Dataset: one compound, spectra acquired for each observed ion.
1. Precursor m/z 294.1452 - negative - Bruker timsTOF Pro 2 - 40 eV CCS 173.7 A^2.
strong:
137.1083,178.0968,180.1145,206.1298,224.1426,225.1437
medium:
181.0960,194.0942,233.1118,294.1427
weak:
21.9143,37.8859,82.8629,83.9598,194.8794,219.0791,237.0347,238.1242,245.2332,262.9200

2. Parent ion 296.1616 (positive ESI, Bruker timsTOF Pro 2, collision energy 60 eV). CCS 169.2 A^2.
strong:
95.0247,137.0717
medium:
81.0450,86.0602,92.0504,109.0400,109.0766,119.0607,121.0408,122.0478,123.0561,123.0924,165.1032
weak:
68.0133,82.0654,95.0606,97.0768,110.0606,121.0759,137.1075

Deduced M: 295.1525 from 294.1452 as [M-H]-, 295.1543 from 296.1616 as [M+H]+.
Formula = C14H21N3O4
Fragments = from the [M-H]- precursor, 178.0968 C9H12N3O-, 137.1083 C8H13N2-
Name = 4-[1-ethyl-3-(propan-2-yl)-1H-pyrazole-4-carbonyl]morpholine-2-carboxylic acid
Smiles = CCn1cc(C(=O)N2CCOC(C(=O)O)C2)c(C(C)C)n1
